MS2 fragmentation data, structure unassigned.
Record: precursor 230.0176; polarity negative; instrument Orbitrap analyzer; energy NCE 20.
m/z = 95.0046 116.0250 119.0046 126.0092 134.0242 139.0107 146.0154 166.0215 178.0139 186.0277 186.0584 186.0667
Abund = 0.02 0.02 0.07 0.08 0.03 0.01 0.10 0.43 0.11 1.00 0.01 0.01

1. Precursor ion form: [M-H]-
2. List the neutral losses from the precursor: CO2 (carbon dioxide) to 186.0277
3. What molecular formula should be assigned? C8H4F3N3O2
4. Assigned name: 8-(trifluoromethyl)-[1,2,4]triazolo[4,3-a]pyridine-3-carboxylic acid
5. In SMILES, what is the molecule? O=C(O)c1nnc2c(C(F)(F)F)cccn12
